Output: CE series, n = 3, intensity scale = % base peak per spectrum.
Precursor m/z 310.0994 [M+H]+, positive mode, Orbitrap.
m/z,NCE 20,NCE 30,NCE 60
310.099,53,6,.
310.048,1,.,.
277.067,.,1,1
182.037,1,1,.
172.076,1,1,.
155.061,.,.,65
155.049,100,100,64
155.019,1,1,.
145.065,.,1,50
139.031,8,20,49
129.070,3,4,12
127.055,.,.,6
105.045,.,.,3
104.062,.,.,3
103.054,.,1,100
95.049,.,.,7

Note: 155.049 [C11H7O+] is the top peak at low CE, replaced by 103.054 [C8H7+] once the energy is high.
Question: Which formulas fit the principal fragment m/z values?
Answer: 155.049 C11H7O+, 139.031 C8H8Cl+, 129.070 C10H9+, 103.054 C8H7+
Question: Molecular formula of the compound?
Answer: C19H16ClNO
Question: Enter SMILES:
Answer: O=C(NCCc1cccc(Cl)c1)c1cccc2ccccc12
